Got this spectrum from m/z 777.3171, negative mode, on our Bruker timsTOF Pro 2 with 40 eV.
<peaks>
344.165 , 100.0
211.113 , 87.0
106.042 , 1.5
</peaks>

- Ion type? [2M-H]-
- Which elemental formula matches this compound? C24H23NO4
- Which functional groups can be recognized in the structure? carboxylic acid; amide; benzene ring
- What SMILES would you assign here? Cc1cccc(COc2cccc(CC(=O)Nc3cccc(CC(=O)O)c3)c2)c1
